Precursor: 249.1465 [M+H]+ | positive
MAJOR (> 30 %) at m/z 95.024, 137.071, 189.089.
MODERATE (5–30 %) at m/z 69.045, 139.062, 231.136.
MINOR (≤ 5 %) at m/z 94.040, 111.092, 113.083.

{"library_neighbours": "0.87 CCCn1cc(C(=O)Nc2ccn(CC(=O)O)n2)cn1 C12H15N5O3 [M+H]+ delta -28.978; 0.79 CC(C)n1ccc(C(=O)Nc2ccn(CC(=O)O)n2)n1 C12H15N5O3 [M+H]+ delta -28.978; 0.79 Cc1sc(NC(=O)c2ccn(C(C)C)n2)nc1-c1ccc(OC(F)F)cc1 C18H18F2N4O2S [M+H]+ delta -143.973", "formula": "C11H16N6O", "fragments": "189.089 C8H9N6+, 137.071 C7H9N2O+, 95.024 C4H3N2O+", "smiles": "CCCn1cc(C(=O)Nc2nc(C)n(C)n2)cn1", "instrument": "Bruker timsTOF Pro 2", "collision_energy": "40 eV", "ccs": "161.4"}
